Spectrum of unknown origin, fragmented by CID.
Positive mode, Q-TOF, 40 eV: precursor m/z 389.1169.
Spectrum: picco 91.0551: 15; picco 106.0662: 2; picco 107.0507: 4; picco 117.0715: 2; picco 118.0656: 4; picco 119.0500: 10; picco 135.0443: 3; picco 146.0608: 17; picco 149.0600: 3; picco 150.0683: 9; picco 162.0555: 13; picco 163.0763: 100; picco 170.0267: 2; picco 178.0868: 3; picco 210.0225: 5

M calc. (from [M+H]+): 389.1169 - 1.0073 = 388.1096 Da
Taking C19H20N2O5S from the 164 candidates at 10 ppm (+0.9 ppm error, RDBE 11).
Main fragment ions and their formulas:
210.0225 C9H8NO3S+, loss of C10H13NO2
163.0763 C10H11O2+, loss of C9H10N2O3S
162.0555 C9H8NO2+, loss of C10H13NO3S
150.0683 C9H10O2+, loss of C10H11N2O3S
146.0608 C9H8NO+, loss of C10H13NO4S
119.0500 C8H7O+, loss of C11H14N2O4S
91.0551 C7H7+, loss of C12H14N2O5S; benzyl/tropylium
Substructures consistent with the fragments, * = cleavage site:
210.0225 *S(=O)(=O)c1ccc2c(c1)CCC(=O)N2
163.0763 *CCc1ccc2c(c1)OCCO2
150.0683 *Cc1ccc2c(c1)OCCO2
146.0608 *c1ccc2c(c1)CCC(=O)N2
Spectrum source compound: O=C1CCc2cc(S(=O)(=O)NCCc3ccc4c(c3)OCCO4)ccc2N1, C19H20N2O5S.
